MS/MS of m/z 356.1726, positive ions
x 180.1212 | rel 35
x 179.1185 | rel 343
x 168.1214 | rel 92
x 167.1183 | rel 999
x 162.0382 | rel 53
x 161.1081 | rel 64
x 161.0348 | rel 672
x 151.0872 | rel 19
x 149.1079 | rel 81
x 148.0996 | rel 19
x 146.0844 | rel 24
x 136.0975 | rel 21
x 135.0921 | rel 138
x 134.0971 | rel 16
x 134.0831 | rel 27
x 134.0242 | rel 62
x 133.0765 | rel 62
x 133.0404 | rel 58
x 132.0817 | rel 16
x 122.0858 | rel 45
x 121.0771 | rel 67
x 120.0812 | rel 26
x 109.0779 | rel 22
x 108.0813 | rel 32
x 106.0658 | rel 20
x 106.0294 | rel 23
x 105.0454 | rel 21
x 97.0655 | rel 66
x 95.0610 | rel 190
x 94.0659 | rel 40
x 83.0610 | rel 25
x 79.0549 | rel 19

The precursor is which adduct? [M+H]+. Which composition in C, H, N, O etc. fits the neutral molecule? C18H21N5O3. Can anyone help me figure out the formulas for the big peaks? 179.1185 C10H15N2O+; 167.1183 C9H15N2O+; 161.0348 C8H5N2O2+; 135.0921 C8H11N2+; 95.0610 C5H7N2+. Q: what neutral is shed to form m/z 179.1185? C8H7N3O2. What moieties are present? amide, pyridine, pyrazole. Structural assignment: Cc1noc2ncc(C(=O)NCC3CCCOC3c3ccnn3C)cc12. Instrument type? Bruker timsTOF Pro 2. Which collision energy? 40 eV. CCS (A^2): 190.4.
